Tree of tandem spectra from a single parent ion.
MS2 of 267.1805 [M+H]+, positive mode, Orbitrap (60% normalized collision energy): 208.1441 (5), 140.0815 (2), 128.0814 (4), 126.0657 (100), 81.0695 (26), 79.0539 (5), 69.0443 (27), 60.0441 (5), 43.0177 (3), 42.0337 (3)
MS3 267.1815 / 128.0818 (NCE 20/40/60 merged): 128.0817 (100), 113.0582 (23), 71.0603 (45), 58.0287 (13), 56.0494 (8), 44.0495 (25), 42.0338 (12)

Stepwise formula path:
C13H23N4O2+, minus C8H13NO gives C5H10N3O+
Elemental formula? C13H22N4O2
Suggested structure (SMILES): CC(=O)NC1CCCCC1Cc1nn(C)c(=O)n1C
Identified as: rac-N-[(1R,2R)-2-[(1,4-dimethyl-5-oxo-4,5-dihydro-1H-1,2,4-triazol-3-yl)methyl]cyclohexyl]acetamide
